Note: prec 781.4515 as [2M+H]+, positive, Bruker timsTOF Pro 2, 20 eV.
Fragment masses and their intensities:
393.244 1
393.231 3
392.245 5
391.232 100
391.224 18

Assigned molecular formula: C21H28F2N4O
